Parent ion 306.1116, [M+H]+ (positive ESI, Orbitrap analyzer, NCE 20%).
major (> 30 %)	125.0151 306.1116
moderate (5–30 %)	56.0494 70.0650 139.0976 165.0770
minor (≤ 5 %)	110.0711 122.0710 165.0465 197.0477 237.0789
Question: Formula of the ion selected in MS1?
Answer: C14H17ClN5O+
Question: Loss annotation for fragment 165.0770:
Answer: C7H8ClN
Question: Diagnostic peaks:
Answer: 125.0151 = chlorobenzyl
Question: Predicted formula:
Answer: C14H16ClN5O
Question: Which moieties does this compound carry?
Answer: urea, benzene ring, aryl chloride
Question: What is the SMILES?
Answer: O=C(NCc1ccc(Cl)cc1)N1CC(Cn2ccnn2)C1
